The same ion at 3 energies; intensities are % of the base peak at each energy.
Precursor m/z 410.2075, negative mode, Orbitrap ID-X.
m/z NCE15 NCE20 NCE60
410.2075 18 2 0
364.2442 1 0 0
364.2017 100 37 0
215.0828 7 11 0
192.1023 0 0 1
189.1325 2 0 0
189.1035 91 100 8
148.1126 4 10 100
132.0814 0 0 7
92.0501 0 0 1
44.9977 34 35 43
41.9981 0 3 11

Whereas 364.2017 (C22H26N3O2-) is the most intense fragment under gentle conditions, 148.1126 (C10H14N-) prevails under harsh ones.
Give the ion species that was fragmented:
[M+HCOO]-
Key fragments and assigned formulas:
364.2017 C22H26N3O2-, 215.0828 C12H11N2O2-, 189.1035 C11H13N2O-, 148.1126 C10H14N-, 41.9981 CNO-
Top-ranked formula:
C22H27N3O2
Write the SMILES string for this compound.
CC(C)(C)c1ccc(NC(=O)NCC2CC(=O)N(c3ccccc3)C2)cc1
